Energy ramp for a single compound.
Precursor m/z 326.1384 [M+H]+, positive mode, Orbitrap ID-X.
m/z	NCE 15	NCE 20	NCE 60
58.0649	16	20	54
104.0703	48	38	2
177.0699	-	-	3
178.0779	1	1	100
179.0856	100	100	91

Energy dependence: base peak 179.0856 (C14H11+) at low CE -> 178.0779 (C14H10+) at high CE.
FRAGMENTS	179.0856 C14H11+, 178.0779 C14H10+, 104.0703 C4H10NO2+, 58.0649 C3H8N+
FORMULA	C19H19NO4
CLASS	Fluorenes
SMILES	CC(C(=O)O)N(C)C(=O)OCC1c2ccccc2-c2ccccc21
NAME	Fmoc-N-Me-Ala-OH
